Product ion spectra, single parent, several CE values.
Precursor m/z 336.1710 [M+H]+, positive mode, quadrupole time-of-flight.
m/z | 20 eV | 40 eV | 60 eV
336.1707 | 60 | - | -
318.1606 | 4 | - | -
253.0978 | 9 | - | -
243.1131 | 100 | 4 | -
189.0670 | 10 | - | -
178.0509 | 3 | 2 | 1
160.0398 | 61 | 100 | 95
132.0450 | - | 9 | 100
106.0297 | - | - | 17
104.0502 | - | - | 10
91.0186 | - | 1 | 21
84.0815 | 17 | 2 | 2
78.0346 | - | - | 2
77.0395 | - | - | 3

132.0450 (C8H6NO+) becomes the base peak at high energy, while 243.1131 (C14H15N2O2+) holds that role at low energy.
1. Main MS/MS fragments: 243.1131 C14H15N2O2+, 160.0398 C9H6NO2+, 132.0450 C8H6NO+, 106.0297 C6H4NO+, 91.0186 C6H3O+, 84.0815 C5H10N+
2. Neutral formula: C20H21N3O2
3. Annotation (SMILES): Cc1nc2c(C(=O)N3CCCC(Nc4ccccc4)C3)cccc2o1
